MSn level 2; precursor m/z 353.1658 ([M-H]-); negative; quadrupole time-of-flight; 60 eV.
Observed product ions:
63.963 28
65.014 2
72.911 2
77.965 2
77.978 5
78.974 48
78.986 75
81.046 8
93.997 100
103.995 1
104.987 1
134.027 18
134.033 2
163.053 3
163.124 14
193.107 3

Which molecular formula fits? C16H26N4O3S. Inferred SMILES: Cc1cc(C(=O)N2CCC(NS(C)(=O)=O)C2)nn1C1CCCCC1.
